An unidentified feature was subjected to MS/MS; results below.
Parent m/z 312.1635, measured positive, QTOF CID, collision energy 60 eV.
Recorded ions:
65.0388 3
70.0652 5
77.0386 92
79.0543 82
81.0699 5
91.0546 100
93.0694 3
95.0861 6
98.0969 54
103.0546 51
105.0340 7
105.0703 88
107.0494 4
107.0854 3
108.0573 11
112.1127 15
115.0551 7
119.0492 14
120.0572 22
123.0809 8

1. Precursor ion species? [M+H]+
2. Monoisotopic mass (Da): 311.1555
3. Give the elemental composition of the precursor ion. C16H26NO3S+
4. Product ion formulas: 105.0703 C8H9+; 98.0969 C6H12N+; 91.0546 C7H7+; 79.0543 C6H7+; 77.0386 C6H5+
5. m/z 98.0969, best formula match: C6H12N+
6. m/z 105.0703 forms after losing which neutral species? C8H17NO3S
7. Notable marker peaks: 77.0386 = phenyl
8. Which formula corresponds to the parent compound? C16H25NO3S
9. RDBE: 5
10. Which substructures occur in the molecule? methoxy, sulfonamide, benzene ring, piperidine
11. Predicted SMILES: COc1cc(C)c(C)cc1S(=O)(=O)N1C(C)CCCC1C
